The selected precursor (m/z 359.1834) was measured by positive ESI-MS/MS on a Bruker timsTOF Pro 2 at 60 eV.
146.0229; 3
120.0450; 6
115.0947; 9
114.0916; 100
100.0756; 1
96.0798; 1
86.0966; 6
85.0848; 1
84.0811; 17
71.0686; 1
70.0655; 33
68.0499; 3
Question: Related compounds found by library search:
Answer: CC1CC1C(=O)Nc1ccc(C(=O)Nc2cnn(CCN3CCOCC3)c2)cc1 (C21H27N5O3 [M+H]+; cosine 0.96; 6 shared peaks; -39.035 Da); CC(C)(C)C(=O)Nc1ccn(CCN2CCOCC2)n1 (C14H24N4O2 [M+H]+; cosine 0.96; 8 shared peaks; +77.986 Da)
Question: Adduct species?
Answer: [M+H]+
Question: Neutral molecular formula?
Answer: C17H22N6O3
Question: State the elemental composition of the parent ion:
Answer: C17H23N6O3+
Question: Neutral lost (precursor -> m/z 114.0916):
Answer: C11H11N5O2
Question: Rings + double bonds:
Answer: 10
Question: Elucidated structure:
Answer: NC(=O)Nc1ccc(C(=O)Nc2cnn(CCN3CCOCC3)c2)cc1
